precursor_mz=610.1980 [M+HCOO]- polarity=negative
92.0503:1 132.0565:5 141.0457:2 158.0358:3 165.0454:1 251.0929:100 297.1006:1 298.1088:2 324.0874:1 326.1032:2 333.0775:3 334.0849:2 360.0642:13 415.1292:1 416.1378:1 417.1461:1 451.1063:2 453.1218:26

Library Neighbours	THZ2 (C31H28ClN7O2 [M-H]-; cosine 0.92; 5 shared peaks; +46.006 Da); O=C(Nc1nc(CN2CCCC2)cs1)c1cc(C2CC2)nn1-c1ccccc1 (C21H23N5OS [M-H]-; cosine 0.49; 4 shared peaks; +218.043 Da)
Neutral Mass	565.1993
Formula	C31H28ClN7O2
Rdbe	21
Name	THZ1
Smiles	c1cc(C(=O)Nc2cccc(Nc3ncc(Cl)c(-c4c[nH]c5ccccc45)n3)c2)ccc1NC(=O)C=CCN(C)C
Instrument	Orbitrap ID-X
Collision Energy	NCE 60%
